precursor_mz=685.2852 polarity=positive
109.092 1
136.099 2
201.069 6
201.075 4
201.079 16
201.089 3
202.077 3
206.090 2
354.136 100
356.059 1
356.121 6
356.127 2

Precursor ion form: [2M+Na]+. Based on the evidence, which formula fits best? C16H21N5OS. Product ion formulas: 354.136 C16H21N5NaOS+; 201.075 C8H10N4NaO+. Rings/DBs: 9. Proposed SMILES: N(Cc1ccc(SC)cc1)C(=O)NC1CCCn2nc(C)nc21. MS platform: Bruker timsTOF Pro 2. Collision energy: 60 eV. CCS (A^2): 248.2.
